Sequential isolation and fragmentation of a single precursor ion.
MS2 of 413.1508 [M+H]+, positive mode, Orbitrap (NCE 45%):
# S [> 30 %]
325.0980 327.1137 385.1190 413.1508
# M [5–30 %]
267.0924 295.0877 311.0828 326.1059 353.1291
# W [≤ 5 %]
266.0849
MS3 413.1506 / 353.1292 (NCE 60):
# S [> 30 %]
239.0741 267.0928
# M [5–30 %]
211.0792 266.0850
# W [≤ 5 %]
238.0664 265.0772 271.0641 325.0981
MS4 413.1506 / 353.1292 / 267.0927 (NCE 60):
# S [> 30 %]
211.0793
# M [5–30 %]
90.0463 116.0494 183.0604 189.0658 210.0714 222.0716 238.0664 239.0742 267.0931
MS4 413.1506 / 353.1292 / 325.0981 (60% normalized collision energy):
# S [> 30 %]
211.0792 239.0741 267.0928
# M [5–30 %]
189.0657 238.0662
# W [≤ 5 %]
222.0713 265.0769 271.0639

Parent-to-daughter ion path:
C22H22FN2O5+, minus C2H4O2 gives C20H18FN2O3+, minus C4H6O2 gives C16H12FN2O+
C22H22FN2O5+, minus C2H4O2 gives C20H18FN2O3+, minus C2H4 gives C18H14FN2O3+
What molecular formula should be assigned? C22H21FN2O5
Tentative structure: CCOC(=O)COc1cc(-c2ccc(F)cc2)nc2ccc(NC(=O)COC)cc12
Chemical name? ETHYL 2-{[2-(4-FLUOROPHENYL)-6-(2-METHOXYACETAMIDO)QUINOLIN-4-YL]OXY}ACETATE
